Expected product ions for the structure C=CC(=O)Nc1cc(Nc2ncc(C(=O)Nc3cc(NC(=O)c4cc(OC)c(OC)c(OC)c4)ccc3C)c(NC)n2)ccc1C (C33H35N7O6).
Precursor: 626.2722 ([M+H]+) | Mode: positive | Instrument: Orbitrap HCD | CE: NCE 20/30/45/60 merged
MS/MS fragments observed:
310.1305 100
82.0289 60
109.0398 30
195.0656 29
241.1091 23
66.0340 18
229.1092 9
127.0505 7
